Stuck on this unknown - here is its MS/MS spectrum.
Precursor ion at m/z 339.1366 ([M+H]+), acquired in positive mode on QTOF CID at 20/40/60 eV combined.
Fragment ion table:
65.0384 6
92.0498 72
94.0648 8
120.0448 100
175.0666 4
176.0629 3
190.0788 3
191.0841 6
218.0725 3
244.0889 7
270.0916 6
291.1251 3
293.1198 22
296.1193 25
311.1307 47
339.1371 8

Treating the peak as [M+H]+ leaves a neutral of 339.1366 - 1.0073 = 338.1293 Da.
formula_candidates=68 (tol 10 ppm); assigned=C17H15FN6O; error=+0.6 ppm; rdbe=13
Product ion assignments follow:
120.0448 C7H6NO+, loss of C10H10FN5
94.0648 C6H8N+, loss of C11H8FN5O
92.0498 C6H6N+, loss of C11H10FN5O
Pretty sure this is N-[5-(5-cyclopropyl-1H-1,2,3,4-tetrazol-1-yl)-2-fluorophenyl]-6-methylpyridine-3-carboxamide, C17H15FN6O, SMILES Cc1ccc(C(=O)Nc2cc(-n3nnnc3C3CC3)ccc2F)cn1.
Positional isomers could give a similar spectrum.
